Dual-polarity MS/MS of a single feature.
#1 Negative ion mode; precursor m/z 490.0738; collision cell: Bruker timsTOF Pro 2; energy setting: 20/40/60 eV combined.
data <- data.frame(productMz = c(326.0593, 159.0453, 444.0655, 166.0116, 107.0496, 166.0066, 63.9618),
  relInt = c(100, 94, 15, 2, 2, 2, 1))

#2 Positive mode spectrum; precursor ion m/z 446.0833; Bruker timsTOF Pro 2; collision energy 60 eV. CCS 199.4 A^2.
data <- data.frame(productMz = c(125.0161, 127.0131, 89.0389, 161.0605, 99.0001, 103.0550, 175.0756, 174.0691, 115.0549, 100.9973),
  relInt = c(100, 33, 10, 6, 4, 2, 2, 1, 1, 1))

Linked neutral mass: 445.0756 from 490.0738 as [M+HCOO]-; 445.0760 from 446.0833 as [M+H]+
- Formula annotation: C22H20ClNO5S
- Base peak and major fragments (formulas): from the [M+H]+ precursor, 161.0605 C10H9O2+, 125.0161 C7H6Cl+, 89.0389 C7H5+
- Top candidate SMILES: Cc1ccc2c(=O)cc(C(=O)N(Cc3ccccc3Cl)C3CCS(=O)(=O)C3)oc2c1
